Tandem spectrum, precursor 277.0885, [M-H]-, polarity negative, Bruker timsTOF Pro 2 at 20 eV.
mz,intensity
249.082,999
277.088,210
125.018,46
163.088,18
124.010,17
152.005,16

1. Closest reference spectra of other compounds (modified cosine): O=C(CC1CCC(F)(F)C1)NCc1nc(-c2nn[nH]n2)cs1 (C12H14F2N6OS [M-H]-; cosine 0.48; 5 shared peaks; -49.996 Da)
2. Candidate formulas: C10H18F4O2S (-2.1 ppm), C11H14N6OS (+2.9 ppm), C5H14ClF3N8 (-8.7 ppm), C8H18N6OS2 (-9.3 ppm); 30 CHNOPSFCl formulas within 10 ppm
3. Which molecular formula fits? C11H14N6OS
4. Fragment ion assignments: 125.018 C5H5N2S-
5. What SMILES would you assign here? [nH]1nnc(-c2csc(CNC(=O)C(C)C3CC3)n2)n1
